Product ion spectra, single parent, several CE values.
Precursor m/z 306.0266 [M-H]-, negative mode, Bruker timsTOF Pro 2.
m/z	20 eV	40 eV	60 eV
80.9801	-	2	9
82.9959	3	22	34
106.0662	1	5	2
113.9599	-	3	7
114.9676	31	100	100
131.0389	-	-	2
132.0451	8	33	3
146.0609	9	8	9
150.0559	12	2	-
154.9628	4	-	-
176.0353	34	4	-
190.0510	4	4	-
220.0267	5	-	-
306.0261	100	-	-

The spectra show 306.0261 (C14H12NO3S2-) as the strongest signal at low energy, with 114.9676 (C4H3S2-) taking its place at high energy.
Formula: C14H13NO3S2
Smiles: Cc1cc(C(=O)O)ccc1NC(=O)CSc1cccs1
Name: 3-methyl-4-[2-(thiophen-2-ylsulfanyl)acetamido]benzoic acid
